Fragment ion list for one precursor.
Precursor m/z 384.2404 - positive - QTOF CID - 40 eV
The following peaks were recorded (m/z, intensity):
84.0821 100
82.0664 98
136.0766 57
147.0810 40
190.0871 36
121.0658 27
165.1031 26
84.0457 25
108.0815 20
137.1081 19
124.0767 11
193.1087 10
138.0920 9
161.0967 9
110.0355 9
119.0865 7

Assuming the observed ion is [M+H]+, M is 384.2404 - 1.0073 = 383.2331 Da.
Accurate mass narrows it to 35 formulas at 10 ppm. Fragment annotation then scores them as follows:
C18H30FN5O3 -0.4 ppm, 100%
C19H34N3O3P -1.7 ppm, 98%
C21H29N5O2 +2.6 ppm, 100%
C16H30ClN9 +4.8 ppm, 95%
C18H33N5O2S -6.2 ppm, 100%
Equal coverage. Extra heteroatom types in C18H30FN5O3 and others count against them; C21H29N5O2 stands (+2.6 ppm, RDBE 10).
Diagnostic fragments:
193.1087 C9H13N4O+, loss of C12H17NO
190.0871 C11H12NO2+, loss of C10H18N4
161.0967 C11H13O+, loss of C10H17N5O
147.0810 C10H11O+, loss of C11H19N5O
121.0658 C8H9O+, loss of C13H21N5O
110.0355 C4H4N3O+, loss of C17H26N2O
84.0821 C5H10N+, loss of C16H20N4O2; tetrahydropyridinium (piperidine type)
84.0457 C4H6NO+, loss of C17H24N4O
82.0664 C5H8N+, loss of C16H22N4O2
Putative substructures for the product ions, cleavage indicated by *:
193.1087 *C(=O)c1nnn(C2CCNCC2)c1C
121.0658 *C(*)Oc1ccc(C)cc1
110.0355 *C(=O)c1nnn(*)c1C
84.0821 *C1CCNCC1
So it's Cc1ccc(OC2CCN(C(=O)c3nnn(C4CCNCC4)c3C)CC2)cc1, which fits C21H29N5O2.
